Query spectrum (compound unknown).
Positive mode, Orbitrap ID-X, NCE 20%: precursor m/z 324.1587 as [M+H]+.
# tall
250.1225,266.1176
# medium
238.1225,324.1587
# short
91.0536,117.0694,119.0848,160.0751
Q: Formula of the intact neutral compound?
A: C20H21NO3
Q: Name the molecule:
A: N-[3-(1,3-dioxan-2-yl)phenyl]-1-phenylcyclopropanecarboxamide
Q: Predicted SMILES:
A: O=C(Nc1cccc(C2OCCCO2)c1)C1(c2ccccc2)CC1
